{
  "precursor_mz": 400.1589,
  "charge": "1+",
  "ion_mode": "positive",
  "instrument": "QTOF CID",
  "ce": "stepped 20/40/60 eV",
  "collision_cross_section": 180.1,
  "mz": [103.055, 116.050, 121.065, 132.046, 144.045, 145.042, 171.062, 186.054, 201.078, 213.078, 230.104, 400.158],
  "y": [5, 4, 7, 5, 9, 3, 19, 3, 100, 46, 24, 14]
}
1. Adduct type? [M+H]+
2. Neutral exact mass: 399.1507
3. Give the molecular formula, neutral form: C20H19F2N5O2
4. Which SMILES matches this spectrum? CC(NCc1nnc2n(C)c(=O)c3ccccc3n12)c1cccc(OC(F)F)c1
